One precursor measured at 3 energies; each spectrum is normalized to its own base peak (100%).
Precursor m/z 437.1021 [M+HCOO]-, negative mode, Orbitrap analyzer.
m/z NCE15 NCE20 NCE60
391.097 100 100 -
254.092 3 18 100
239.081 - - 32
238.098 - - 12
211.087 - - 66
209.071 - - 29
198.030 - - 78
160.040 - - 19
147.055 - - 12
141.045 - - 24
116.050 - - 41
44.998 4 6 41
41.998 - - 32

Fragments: 391.097 C21H16ClN4O2-; 116.050 C8H6N-; 41.998 CNO-
Formula: C21H17ClN4O2
Smiles: c1(C(=O)N2CCCC2c2nc(-c3cccc(Cl)c3)no2)cccc2[nH]ccc12
Name: 4-{2-[3-(3-CHLOROPHENYL)-1,2,4-OXADIAZOL-5-YL]PYRROLIDINE-1-CARBONYL}-1H-INDOLE
